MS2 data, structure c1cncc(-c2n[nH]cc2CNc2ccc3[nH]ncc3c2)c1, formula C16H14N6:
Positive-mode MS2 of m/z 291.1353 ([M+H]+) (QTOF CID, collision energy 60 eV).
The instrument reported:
77.0393 37 C6H5+
79.0421 52 C5H5N+
104.0504 27
107.0609 34
118.0528 46 C7H6N2+
130.0644 40
131.0609 100 C8H7N2+
158.0717 86 C9H8N3+
Ion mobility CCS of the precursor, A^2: 170.8
